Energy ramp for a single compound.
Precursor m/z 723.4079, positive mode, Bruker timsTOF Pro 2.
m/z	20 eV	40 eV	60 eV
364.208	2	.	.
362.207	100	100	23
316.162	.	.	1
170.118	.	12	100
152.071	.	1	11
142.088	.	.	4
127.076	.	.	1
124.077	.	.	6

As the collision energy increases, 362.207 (C19H28N3O4+) gives way to 170.118 (C9H16NO2+) as the dominant ion.
Adduct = [2M+H]+
Fragments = 362.207 C19H28N3O4+; 170.118 C9H16NO2+; 152.071 C8H10NO2+
Formula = C19H27N3O4
Name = ethyl 1-({[4-(dimethylcarbamoyl)phenyl]carbamoyl}methyl)piperidine-3-carboxylate
Smiles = CCOC(=O)C1CCCN(CC(=O)Nc2ccc(C(=O)N(C)C)cc2)C1
